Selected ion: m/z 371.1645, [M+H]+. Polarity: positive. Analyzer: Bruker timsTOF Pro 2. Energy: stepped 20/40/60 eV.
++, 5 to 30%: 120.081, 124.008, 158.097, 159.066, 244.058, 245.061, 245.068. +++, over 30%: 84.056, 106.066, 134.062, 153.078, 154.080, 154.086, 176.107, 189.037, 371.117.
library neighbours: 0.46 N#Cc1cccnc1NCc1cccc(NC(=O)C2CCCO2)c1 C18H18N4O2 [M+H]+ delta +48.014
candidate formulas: C17H26N2O5S (+2.6 ppm), C20H22F4O2 (+4.4 ppm), C15H20F6N4 (-5.4 ppm), C13H20ClFN10 (+7.4 ppm), C13H22N8O3S (+9.9 ppm); 82 CHNOPSFCl formulas within 10 ppm
formula: C17H26N2O5S
groups: carboxylic acid; methoxy; aniline nitrogen; sulfonamide; benzene ring; piperidine
smiles: CCC(Cc1ccc(NS(=O)(=O)N2CCC(OC)CC2)cc1)C(=O)O
